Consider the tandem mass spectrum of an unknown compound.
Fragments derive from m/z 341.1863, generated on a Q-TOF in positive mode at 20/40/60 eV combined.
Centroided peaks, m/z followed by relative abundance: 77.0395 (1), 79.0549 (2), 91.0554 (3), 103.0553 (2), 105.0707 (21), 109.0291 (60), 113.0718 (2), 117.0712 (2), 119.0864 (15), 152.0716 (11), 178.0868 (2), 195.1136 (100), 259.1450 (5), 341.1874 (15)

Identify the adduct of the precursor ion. [M+H]+. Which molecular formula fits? C20H24N2O3. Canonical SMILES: Cc1ccccc1CCC(=O)N1CCN(C(=O)c2ccc(C)o2)CC1.
